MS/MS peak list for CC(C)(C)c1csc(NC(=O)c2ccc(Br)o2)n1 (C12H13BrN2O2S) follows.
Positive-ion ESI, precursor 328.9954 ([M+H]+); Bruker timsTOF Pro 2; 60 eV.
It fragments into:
m/z:
66.011, 94.006, 116.934, 162.026, 172.924
Abund:
15, 7, 61, 9, 100
ann:
C4H2O+, C5H2O2+, C3H2Br+, -, C5H2BrO2+
Ion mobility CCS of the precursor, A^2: 167.1
